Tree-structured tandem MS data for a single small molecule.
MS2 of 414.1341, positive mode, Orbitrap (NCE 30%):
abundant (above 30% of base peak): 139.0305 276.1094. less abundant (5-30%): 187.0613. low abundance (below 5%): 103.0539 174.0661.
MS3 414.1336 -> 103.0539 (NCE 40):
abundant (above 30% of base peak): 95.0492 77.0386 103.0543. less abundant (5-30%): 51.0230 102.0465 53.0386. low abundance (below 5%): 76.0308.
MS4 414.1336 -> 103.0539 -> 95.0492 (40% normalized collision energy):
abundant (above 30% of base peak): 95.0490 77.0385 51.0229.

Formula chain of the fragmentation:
C20H21ClN5O3+ -(C12H14ClN5O3)-> C8H7+
In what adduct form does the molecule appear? [M+H]+. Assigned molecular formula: C20H20ClN5O3. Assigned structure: CC(c1ccccc1Cl)N1CCN(c2cc3nc[nH]c(=O)c3cc2[N+](=O)[O-])CC1.
